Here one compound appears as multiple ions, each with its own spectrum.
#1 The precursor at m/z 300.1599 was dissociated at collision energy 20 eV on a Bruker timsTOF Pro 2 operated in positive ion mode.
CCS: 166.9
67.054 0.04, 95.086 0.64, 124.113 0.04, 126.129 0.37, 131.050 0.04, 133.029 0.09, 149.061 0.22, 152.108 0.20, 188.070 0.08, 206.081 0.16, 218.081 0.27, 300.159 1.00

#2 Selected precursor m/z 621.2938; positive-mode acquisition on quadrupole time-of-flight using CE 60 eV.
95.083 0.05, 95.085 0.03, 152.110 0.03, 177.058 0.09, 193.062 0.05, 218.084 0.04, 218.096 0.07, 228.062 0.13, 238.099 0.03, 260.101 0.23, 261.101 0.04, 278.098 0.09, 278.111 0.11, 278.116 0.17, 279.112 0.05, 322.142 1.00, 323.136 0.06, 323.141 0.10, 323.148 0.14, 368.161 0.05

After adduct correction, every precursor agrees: 299.1526 from 300.1599 as [M+H]+; 299.1523 from 621.2938 as [2M+Na]+.
- MolecularFormula: C18H21NO3
- Fragmentation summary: from the [2M+Na]+ precursor, 322.142 C18H21NNaO3+, 228.062 C11H11NNaO3+, 218.096 C16H12N+
- Name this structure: N-(dicyclopropylmethyl)-N-methyl-2-(3-oxo-1,3-dihydro-2-benzofuran-1-yl)acetamide
- Translate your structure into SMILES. CN(C(=O)CC1OC(=O)c2ccccc21)C(C1CC1)C1CC1
